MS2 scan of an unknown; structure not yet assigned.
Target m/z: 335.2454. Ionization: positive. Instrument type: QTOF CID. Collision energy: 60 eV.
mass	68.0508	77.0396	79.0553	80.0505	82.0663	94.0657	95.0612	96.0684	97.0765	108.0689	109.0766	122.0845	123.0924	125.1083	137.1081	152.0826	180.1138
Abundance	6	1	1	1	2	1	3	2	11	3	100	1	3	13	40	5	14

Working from [M+H]+: M = 335.2454 - 1.0073 = 334.2381 Da.
How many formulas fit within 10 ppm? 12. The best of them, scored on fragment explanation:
C11H30N10S +1.7 ppm, 85%
C18H30N4O2 +3.7 ppm, 94%
C23H30N2 -8.3 ppm, 85%
m/z 180.1138: C9H14N3O+ (C18H30N4O2); unassigned (C23H30N2).
Selected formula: C18H30N4O2 (error +3.7 ppm, RDBE 6).
The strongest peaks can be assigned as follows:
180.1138 C9H14N3O+, loss of C9H17NO
152.0826 C7H10N3O+, loss of C11H21NO
137.1081 C8H13N2+, loss of C10H18N2O2
125.1083 C7H13N2+, loss of C11H18N2O2
109.0766 C6H9N2+, loss of C12H22N2O2
97.0765 C5H9N2+, loss of C13H22N2O2
Portions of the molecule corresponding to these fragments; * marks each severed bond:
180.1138 *C(=O)NCc1c(C)nn(CC)c1C
152.0826 *C(=O)NCc1c(C)nn(*)c1C
137.1081 *Cc1c(C)nn(CC)c1C
125.1083 *c1c(C)nn(CC)c1C
The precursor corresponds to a C18H30N4O2 species with structure CCOC1CC(NC(=O)NCc2c(C)nn(CC)c2C)C12CCC2.
